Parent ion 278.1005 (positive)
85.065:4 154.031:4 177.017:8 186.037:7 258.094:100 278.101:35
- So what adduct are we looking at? [M+H]+
- Which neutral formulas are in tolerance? C12H14F3NO3 (+2.3 ppm), C10H16F5NS (+3.1 ppm), C14H15NO5 (-6.5 ppm), C10H14ClF2N5 (+9.5 ppm); 24 CHNOPSFCl formulas within 10 ppm
- Molecular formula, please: C12H14F3NO3
- Identify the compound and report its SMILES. Cc1cc(C(=O)N2CC(C)(CO)C2)c(C(F)(F)F)o1
- Record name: {3-methyl-1-[5-methyl-2-(trifluoromethyl)furan-3-carbonyl]azetidin-3-yl}methanol
- Which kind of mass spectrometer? Bruker timsTOF Pro 2
- Collision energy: 20 eV
- CCS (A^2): 154.4
